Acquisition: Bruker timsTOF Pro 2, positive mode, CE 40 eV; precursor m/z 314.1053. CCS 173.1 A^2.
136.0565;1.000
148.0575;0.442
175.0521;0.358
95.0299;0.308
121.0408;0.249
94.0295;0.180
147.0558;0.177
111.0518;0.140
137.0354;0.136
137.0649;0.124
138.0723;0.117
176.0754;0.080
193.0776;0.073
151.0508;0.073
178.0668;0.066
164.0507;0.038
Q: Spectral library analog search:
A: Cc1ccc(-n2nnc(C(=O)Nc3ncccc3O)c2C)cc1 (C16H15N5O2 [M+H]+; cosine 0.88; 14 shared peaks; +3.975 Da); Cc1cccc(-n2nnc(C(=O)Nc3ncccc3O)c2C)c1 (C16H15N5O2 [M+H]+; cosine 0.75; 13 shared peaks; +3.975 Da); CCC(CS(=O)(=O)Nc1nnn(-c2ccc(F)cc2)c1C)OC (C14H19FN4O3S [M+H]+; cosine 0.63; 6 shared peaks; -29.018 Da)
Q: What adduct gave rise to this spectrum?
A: [M+H]+
Q: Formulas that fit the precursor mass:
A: C12H21F2NO2S2 (-0.5 ppm), C9H20ClN5O3S (+1.6 ppm), C15H12FN5O2 (+1.7 ppm); 45 CHNOPSFCl formulas within 10 ppm
Q: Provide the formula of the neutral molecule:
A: C15H12FN5O2
Q: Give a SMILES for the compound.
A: Cc1c(C(=O)Nc2ncccc2O)nnn1-c1ccc(F)cc1
